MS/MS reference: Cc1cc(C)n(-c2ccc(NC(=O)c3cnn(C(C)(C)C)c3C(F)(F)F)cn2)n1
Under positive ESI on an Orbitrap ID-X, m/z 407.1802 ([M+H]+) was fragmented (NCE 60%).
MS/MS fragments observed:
(95.060,100%) | (131.060,73%) | (148.087,78%) | (149.071,97%) | (163.011,73%) | (172.087,79%) | (189.113,95%) | (190.097,91%)
